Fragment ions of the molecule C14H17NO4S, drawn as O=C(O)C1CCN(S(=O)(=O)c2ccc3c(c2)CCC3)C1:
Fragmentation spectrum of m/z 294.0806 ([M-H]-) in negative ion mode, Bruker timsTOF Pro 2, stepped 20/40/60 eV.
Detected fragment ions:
294.080 31 C14H16NO4S-
250.090 100 C13H16NO2S-
196.043 23 C9H10NO2S-
181.032 55 C9H9O2S-
133.065 2
132.082 4
CCS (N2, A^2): 171.3
